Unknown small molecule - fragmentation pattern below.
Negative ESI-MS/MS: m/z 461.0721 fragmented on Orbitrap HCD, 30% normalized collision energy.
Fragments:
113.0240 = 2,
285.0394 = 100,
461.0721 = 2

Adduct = [M-H]-
Precursor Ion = C21H17O12-
Neutral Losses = C6H8O6 (an anhydro-hexuronic acid) to 285.0394
Formula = C21H18O12
Smiles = O=C(O)C1OC(Oc2cc(-c3cc(=O)c4c(O)cc(O)cc4o3)ccc2O)C(O)C(O)C1O
Name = Luteolin 3'-o-glucuronide
Reported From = Salvia officinalis, Salvia rosmarinus, Melissa officinalis, Marchantia berteroana
